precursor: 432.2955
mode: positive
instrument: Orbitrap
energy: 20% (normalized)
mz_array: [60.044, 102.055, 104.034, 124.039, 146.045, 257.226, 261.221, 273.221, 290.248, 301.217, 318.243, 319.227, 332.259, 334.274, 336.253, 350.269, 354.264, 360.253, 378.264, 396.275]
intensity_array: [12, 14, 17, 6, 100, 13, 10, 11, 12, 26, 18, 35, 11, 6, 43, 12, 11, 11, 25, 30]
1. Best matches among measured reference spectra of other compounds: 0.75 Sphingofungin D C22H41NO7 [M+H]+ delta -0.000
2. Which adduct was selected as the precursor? [M+H]+
3. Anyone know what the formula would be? C22H41NO7
4. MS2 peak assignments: 336.253 C20H34NO3+, 319.227 C20H31O3+, 146.045 C5H8NO4+
5. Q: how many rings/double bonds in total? 3
6. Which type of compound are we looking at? Lipids and lipid-like molecules > Fatty Acyls > Fatty acids and conjugates
7. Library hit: Fumifungin
8. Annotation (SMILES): CCCCCCC(O)CCCCCCC=CC(O)C(OC(C)=O)C(O)C(N)C(=O)O
9. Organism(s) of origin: Aspergillus fumigatus
